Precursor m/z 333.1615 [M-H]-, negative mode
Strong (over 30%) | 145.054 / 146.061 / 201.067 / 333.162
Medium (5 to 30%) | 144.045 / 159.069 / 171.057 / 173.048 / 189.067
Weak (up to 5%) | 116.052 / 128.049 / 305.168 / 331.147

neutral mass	334.1681
candidate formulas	C21H22N2O2 (+1.9 ppm), C15H24F2N2O4 (-4.9 ppm), C8H24F2N8O2S (-7.0 ppm), C10H24F2N4O6 (+7.1 ppm); 39 CHNOPSFCl formulas within 10 ppm
formula	C21H22N2O2
smiles	Cc1ccccc1C1(CNC(=O)c2ccc3c(c2)CCC(=O)N3)CC1
instrument	Bruker timsTOF Pro 2
collision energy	40 eV
ccs	193.9
